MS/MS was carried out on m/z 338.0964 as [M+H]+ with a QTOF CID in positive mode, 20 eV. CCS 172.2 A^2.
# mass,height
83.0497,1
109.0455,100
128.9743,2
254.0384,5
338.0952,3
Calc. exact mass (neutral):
337.0881
Assigned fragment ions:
254.0384 C12H10ClFNO2+, 109.0455 C7H6F+
Neutral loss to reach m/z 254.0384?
C5H8O
Informative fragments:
109.0455 = fluorobenzyl
Elemental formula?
C17H17ClFNO3
Sum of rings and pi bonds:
9
Proposed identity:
2-chloro-N-[(4-fluorophenyl)methyl]-N-(oxan-4-yl)furan-3-carboxamide
Annotation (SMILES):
c1(C(=O)N(Cc2ccc(F)cc2)C2CCOCC2)ccoc1Cl
